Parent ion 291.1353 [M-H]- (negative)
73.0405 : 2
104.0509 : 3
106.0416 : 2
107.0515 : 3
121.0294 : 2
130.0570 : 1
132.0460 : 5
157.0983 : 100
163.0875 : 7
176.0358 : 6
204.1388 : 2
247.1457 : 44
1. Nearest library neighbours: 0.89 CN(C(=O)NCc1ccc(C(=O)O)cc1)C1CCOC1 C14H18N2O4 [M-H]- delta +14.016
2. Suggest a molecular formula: C15H20N2O4
3. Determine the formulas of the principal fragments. 247.1457 C14H19N2O2-, 176.0358 C9H6NO3-, 163.0875 C9H11N2O-, 157.0983 C7H13N2O2-, 132.0460 C8H6NO-
4. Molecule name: 4-({[methyl(oxan-4-yl)carbamoyl]amino}methyl)benzoic acid
5. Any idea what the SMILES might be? CN(C(=O)NCc1ccc(C(=O)O)cc1)C1CCOCC1
6. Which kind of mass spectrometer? Bruker timsTOF Pro 2
7. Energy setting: 40 eV
8. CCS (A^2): 186.3
